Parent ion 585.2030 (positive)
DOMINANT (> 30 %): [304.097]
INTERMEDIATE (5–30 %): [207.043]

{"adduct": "[2M+Na]+", "formula": "C14H16FNO4", "instrument": "Bruker timsTOF Pro 2", "collision_energy": "20/40/60 eV combined", "ccs": "230.5"}
